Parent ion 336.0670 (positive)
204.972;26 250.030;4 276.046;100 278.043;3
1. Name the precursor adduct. [M+H]+
2. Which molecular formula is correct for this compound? C13H18ClNO5S
3. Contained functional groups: carboxylic acid, methoxy, sulfonamide, benzene ring, aryl chloride
4. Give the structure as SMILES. CCN(C(C)CC(=O)O)S(=O)(=O)c1ccc(OC)c(Cl)c1
5. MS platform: Bruker timsTOF Pro 2
6. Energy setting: 20 eV
7. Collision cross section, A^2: 169.0
